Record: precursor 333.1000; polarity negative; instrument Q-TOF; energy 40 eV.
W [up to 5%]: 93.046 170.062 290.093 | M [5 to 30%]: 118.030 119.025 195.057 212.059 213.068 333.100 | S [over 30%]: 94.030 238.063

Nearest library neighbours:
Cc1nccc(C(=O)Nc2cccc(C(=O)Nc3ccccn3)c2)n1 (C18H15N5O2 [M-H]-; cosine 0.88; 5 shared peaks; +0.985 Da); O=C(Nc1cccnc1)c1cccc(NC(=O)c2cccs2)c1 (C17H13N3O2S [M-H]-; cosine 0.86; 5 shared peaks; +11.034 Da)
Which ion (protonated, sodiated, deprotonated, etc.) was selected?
[M-H]-
Give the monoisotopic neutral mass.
334.1066
Candidate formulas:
C18H14N4O3 (+2.1 ppm), C13H15ClN8O (+4.6 ppm), C23H14N2O (-10.0 ppm); 79 CHNOPSFCl formulas within 10 ppm
What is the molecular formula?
C18H14N4O3
Compound:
2-oxo-N-{4-[(pyridin-3-yl)carbamoyl]phenyl}-1,2-dihydropyridine-4-carboxamide
Proposed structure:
O=C(Nc1cccnc1)c1ccc(NC(=O)c2cc[nH]c(=O)c2)cc1
